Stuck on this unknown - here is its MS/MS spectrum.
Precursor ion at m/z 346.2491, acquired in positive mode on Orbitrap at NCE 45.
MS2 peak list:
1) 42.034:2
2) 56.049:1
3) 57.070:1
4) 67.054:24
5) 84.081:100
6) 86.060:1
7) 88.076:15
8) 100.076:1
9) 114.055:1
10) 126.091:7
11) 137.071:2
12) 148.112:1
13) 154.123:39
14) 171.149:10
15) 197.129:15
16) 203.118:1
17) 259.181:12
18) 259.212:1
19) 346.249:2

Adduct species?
[M+H]+
Neutral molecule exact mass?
345.2416
Identify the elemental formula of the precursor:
C20H32N3O2+
Major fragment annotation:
259.181 C16H23N2O+; 197.129 C10H17N2O2+; 171.149 C9H19N2O+; 154.123 C9H16NO+; 126.091 C7H12NO+; 88.076 C4H10NO+; 84.081 C5H10N+; 67.054 C5H7+
What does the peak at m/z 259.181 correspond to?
C16H23N2O+
Losses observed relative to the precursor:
C4H9NO (morpholine) to 259.181
Molecular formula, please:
C20H31N3O2
Degree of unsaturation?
7
Identify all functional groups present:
tertiary amine, urea, benzene ring, morpholine
Propose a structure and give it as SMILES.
CC(C)(C)c1ccc(NC(=O)NCC2(N3CCOCC3)CCC2)cc1
